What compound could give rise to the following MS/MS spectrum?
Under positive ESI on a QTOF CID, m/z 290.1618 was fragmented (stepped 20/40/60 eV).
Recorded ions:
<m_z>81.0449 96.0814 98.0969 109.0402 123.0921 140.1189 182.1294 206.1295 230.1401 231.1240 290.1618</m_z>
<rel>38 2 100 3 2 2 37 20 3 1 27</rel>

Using [M+H]+, the arithmetic 290.1618 - 1.0073 gives 289.1545 Da for M.
formula_candidates=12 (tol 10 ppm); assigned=C14H19N5O2; error=+2.2 ppm; rdbe=8
Proposed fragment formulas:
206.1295 C11H16N3O+, loss of C3H4N2O
182.1294 C9H16N3O+, loss of C5H4N2O
98.0969 C6H12N+, loss of C8H8N4O2
81.0449 C4H5N2+, loss of C10H15N3O2
Cleaved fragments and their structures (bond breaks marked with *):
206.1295 *C1CCCCCN1C(=O)Cc1ccn[nH]1
182.1294 *N1CCCCCC1c1noc(C)n1
98.0969 *C1CCCCCN1*
81.0449 *Cc1ccn[nH]1
Confirmed: Cc1nc(C2CCCCCN2C(=O)Cc2ccn[nH]2)no1 (C14H19N5O2).
